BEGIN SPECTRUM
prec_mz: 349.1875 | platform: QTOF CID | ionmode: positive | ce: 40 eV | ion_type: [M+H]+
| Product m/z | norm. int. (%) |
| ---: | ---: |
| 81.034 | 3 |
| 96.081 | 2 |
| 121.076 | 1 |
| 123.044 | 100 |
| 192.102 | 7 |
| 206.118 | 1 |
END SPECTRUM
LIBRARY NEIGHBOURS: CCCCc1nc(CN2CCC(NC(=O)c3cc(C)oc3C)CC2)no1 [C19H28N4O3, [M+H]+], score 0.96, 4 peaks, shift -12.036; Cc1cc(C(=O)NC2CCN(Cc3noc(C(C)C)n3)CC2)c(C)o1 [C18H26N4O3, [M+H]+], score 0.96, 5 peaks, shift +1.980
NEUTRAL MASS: 348.1798
CANDIDATE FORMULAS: C17H24N4O4 (+1.3 ppm), C17H25ClN6 (-7.8 ppm), C14H28N4O4S (-8.3 ppm), C15H23F3N4O2 (+8.4 ppm), C19H28ClF3 (-8.4 ppm); 38 CHNOPSFCl formulas within 10 ppm
FORMULA: C17H24N4O4
PRECURSOR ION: C17H25N4O4+
SMILES: N(C(=O)c1cc(C)oc1C)C1CCN(Cc2noc(COC)n2)CC1
